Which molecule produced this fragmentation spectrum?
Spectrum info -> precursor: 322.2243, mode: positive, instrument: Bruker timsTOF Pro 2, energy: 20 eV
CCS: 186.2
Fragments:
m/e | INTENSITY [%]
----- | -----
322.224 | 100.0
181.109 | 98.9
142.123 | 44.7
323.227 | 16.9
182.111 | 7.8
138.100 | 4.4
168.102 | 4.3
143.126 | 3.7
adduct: [M+H]+
formula: C16H27N5O2
smiles: CC(C)(C)c1nc(CNC(=O)N2CCC3(CCOCC3)C2)n[nH]1
